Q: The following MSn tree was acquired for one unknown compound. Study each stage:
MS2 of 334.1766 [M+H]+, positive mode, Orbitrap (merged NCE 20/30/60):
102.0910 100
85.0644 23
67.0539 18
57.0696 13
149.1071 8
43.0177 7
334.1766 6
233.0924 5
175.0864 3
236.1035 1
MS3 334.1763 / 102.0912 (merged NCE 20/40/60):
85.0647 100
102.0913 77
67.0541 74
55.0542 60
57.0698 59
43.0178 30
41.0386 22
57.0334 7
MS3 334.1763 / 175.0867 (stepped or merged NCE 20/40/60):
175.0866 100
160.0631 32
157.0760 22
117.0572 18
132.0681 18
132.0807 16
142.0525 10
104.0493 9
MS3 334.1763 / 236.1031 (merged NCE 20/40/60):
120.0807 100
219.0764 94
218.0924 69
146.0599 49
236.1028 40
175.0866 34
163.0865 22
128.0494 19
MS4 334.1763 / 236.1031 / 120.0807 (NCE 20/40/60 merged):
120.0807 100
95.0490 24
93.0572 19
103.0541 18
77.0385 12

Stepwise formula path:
C17H24N3O4+, minus C12H12N2O3 gives C5H12NO+
C17H24N3O4+, minus C7H13NO3 gives C10H11N2O+
C17H24N3O4+, minus C6H10O gives C11H14N3O3+, minus C3H4N2O3 gives C8H10N+
1. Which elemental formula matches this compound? C17H23N3O4
2. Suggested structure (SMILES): COC(=O)N1CCc2ccc(NC(=O)NC3CCOCC3)cc2C1
